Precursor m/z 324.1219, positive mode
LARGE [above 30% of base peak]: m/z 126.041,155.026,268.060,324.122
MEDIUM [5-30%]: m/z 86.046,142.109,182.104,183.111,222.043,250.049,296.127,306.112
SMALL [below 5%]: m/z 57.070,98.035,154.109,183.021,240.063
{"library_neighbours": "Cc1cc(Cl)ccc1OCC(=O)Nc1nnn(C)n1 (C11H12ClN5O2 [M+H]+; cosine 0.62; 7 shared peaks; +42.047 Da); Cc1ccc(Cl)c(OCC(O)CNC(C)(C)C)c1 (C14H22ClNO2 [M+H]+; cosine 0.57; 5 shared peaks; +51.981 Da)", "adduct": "[M+H]+", "neutral_mass": "323.1149", "candidate_formulas": "C14H18ClN5O2 (-0.9 ppm), C7H17F4N7OS (-1.6 ppm), C9H19Cl2N9 (+1.8 ppm), C8H19F2N3O8 (+1.9 ppm); 28 CHNOPSFCl formulas within 5 ppm", "formula": "C14H18ClN5O2", "neutral_losses": "C4H8 (butene) to 268.060", "smiles": "CCCCn1nnc(NC(=O)COc2ccc(Cl)cc2C)n1", "instrument": "Orbitrap ID-X", "collision_energy": "NCE 20"}
